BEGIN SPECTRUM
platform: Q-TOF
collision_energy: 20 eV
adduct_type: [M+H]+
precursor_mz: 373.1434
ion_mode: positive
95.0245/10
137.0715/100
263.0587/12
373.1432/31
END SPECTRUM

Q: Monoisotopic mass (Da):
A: 372.1353
Q: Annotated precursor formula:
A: C19H22ClN4O2+
Q: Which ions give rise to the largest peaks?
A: 263.0587 C13H12ClN2O2+; 137.0715 C7H9N2O+; 95.0245 C4H3N2O+
Q: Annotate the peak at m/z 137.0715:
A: C7H9N2O+
Q: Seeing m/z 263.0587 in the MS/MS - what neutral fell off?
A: C6H10N2
Q: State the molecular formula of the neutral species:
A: C19H21ClN4O2
Q: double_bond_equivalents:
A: 11
Q: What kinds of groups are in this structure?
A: amide; benzene ring; piperidine; pyrazole; aryl chloride
Q: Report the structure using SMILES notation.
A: CC(C)n1cc(C(=O)N2CCC(c3nc4cc(Cl)ccc4o3)CC2)cn1
